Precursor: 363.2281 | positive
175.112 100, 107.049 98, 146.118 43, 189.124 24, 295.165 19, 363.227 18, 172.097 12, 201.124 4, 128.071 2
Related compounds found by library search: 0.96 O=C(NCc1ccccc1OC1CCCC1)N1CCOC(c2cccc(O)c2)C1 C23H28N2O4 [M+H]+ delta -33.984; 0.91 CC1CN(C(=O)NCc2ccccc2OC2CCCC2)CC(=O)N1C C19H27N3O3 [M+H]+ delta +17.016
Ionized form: [M+H]+
Monoisotopic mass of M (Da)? 362.2206
Which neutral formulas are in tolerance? C20H30N2O4 (+0.7 ppm), C18H35O5P (-3.8 ppm), C10H29ClF2N10 (-6.9 ppm), C13H30ClF3N6 (+9.8 ppm); 32 CHNOPSFCl formulas within 10 ppm
Assigned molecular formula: C20H30N2O4
Q: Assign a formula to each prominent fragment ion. 295.165 C15H23N2O4+, 189.124 C8H17N2O3+, 175.112 C12H15O+, 146.118 C7H16NO2+, 107.049 C7H7O+
Can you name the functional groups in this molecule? methoxy; urea; benzene ring; morpholine
Best-matching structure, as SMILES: C(=O)(NCc1ccccc1OC1CCCC1)N1CC(C)OC(COC)C1
MS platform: Bruker timsTOF Pro 2
Energy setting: 20 eV
Collision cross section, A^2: 185.4
